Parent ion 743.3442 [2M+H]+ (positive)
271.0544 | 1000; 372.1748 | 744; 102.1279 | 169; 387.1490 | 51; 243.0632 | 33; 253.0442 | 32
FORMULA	C20H25N3O2S
SMILES	CCCN(C(=O)c1ccccc1NC(=O)c1scnc1C1CC1)C(C)C
INSTRUMENT	Bruker timsTOF Pro 2
COLLISION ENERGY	20/40/60 eV combined
CCS	259.7
